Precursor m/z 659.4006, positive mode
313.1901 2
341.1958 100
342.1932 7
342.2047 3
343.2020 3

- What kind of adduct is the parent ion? [2M+Na]+
- Anyone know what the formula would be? C17H26N4O2
- Product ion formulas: 341.1958 C17H26N4NaO2+
- MS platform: Bruker timsTOF Pro 2
- CE: 20/40/60 eV combined
- CCS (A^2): 273.7
